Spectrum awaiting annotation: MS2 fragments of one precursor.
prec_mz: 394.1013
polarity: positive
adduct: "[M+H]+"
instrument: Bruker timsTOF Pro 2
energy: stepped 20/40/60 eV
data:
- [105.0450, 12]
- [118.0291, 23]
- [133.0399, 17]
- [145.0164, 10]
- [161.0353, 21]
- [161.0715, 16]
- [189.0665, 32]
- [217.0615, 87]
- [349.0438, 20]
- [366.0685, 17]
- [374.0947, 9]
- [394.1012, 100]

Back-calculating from [M+H]+, 394.1013 - 1.0073 yields a neutral mass of 393.0940 Da.
Mass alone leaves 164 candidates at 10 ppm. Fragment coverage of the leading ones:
C18H14F3N3O4 +1.0 ppm, 100%
C13H12FN9O5 -1.3 ppm, 100%
C15H15F4N3O5 -1.9 ppm, 100%
C12H16FN5O9 +2.1 ppm, 100%
NOTE: C18H14F3N3O4 and C13H12FN9O5 tie on coverage -> reporting C18H14F3N3O4 (+1.0 ppm, RDBE 12)
Candidate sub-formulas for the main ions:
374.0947 C18H14F2N3O4+, loss of hydrogen fluoride (FH)
366.0685 C16H11F3N3O4+, loss of ethylene (C2H4)
349.0438 C16H8F3N2O4+, loss of C2H7N
161.0715 C9H9N2O+, loss of C9H6F3NO3
145.0164 C8H3NO2+, loss of C10H12F3N2O2
133.0399 C7H5N2O+, loss of C11H10F3NO3
118.0291 C7H4NO+, loss of C11H11F3N2O3
Likely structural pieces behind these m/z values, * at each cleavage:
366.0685 *n1c(=O)[nH]c2cc(C(=O)Nc3ccccc3OC(F)(F)F)ccc2c1=O
118.0291 *C(=O)Nc1ccccc1*
So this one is 3-ethyl-2,4-dioxo-N-[2-(trifluoromethoxy)phenyl]-1,2,3,4-tetrahydroquinazoline-7-carboxamide, C18H14F3N3O4, with SMILES FC(F)(F)Oc1ccccc1NC(=O)c1ccc2c(=O)n(CC)c(=O)[nH]c2c1.
